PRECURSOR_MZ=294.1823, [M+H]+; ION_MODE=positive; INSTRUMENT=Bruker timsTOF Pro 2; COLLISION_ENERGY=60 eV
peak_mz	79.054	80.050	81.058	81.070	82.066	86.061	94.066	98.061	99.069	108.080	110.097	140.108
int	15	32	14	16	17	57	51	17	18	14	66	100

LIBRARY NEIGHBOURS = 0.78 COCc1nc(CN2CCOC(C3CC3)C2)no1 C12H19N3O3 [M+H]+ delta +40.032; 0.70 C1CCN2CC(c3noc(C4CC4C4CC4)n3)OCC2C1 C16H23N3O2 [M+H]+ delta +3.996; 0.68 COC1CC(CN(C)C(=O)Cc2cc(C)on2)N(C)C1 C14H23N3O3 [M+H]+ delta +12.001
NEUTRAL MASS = 293.1739
FORMULA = C15H23N3O3
PRECURSOR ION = C15H24N3O3+
FRAGMENTS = 140.108 C8H14NO+; 110.097 C7H12N+; 86.061 C4H8NO+
SMILES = C1CC(c2nc(CN3CCOC(C4CC4)C3)no2)CCO1
